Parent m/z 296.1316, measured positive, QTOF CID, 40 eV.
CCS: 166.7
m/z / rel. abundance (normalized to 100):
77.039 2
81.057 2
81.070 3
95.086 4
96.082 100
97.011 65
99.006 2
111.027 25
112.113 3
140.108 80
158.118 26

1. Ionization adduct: [M+H]+
2. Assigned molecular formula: C15H21NO3S
3. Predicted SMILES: C(=O)(O)CCC1CCCN(C(=O)CCc2ccsc2)C1
